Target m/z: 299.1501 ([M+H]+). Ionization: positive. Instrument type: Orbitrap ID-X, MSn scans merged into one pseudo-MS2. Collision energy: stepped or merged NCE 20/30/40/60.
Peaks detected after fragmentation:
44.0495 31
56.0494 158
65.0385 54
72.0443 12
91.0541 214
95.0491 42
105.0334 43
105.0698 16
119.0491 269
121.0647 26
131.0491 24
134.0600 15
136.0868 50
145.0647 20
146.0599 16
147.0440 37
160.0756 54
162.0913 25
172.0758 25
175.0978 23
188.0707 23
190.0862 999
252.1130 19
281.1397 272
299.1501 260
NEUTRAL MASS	298.1430
PRECURSOR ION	C16H19N4O2+
FRAGMENTS	281.1397 C16H17N4O+, 190.0862 C11H12NO2+, 119.0491 C8H7O+
NEUTRAL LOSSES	H2O (water) to 281.1397
DIAGNOSTIC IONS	91.0541 = benzyl/tropylium
FORMULA	C16H18N4O2
RDBE	10
GROUPS	lactam, benzene ring, pyrimidine
SMILES	Cc1cnc(NCCN2Cc3ccccc3OCC2=O)nc1
